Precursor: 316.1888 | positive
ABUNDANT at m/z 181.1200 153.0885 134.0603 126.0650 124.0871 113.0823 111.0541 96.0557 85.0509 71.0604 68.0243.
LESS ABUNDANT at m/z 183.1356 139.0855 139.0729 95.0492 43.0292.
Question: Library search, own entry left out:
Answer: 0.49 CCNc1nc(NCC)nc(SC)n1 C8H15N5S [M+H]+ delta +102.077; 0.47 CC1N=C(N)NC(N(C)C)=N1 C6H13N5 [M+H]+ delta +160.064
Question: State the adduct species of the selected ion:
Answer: [M+H]+
Question: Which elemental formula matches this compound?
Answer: C15H21N7O
Question: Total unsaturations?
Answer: 9
Question: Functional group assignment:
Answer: methoxy, benzene ring
Question: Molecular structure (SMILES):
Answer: CCNc1nc(NCC)nc(NN=Cc2ccc(OC)cc2)n1
Question: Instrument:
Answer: Orbitrap ID-X
Question: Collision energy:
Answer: NCE 60%
